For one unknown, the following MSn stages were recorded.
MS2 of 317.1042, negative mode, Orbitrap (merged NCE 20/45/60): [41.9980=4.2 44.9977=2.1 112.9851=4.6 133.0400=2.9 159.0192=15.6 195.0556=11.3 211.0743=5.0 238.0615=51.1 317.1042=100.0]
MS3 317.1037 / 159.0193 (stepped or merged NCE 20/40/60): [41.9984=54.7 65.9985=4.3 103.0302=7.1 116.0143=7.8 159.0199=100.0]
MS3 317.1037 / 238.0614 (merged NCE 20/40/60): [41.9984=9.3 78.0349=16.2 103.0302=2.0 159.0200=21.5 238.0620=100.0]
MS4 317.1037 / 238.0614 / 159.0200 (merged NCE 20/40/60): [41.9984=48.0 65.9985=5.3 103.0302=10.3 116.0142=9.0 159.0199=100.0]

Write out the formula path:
C18H13N4O2-, minus C10H10N2 gives C8H3N2O2-
C18H13N4O2-, minus C5H5N gives C13H8N3O2-, minus C5H5N gives C8H3N2O2-
ADDUCT: [M-H]-
FORMULA: C18H14N4O2
SMILES: O=C(Nc1ccccc1NC(=O)c1cccnc1)c1cccnc1
